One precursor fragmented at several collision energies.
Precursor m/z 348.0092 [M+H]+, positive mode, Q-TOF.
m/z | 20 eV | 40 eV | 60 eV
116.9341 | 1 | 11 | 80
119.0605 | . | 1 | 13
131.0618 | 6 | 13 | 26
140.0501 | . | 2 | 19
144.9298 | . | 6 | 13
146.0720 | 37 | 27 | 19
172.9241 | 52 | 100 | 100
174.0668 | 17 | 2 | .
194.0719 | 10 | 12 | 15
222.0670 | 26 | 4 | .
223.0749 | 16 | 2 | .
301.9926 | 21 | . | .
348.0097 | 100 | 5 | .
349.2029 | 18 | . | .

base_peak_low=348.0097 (C13H11BrN5O2+); base_peak_high=172.9241 (C5H2BrO2+)
Which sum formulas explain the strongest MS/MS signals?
172.9241 C5H2BrO2+, 144.9298 C4H2BrO+, 116.9341 C3H2Br+
Candidate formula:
C13H10BrN5O2
Annotated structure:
Cc1ccc(-n2cnnn2)cc1NC(=O)c1ccc(Br)o1
